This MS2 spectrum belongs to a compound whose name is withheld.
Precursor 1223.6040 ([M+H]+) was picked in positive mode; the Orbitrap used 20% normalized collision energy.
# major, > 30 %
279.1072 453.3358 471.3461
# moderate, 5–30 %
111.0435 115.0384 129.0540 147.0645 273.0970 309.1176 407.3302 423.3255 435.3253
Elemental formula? C58H94O27
Propose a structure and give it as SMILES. CC1OC(OC2C(OC(=O)C34CCC(C)(C)CC3C3=CCC5C6(C)CC(O)C(OC7OC(CO)C(O)C(O)C7O)C(C)(CO)C6CCC5(C)C3(C)CC4)OC(CO)C(O)C2O)C(O)C(OC2OCC(O)(CO)C2O)C1OC1OCC(O)C(O)C1O
Which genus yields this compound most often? Polygala
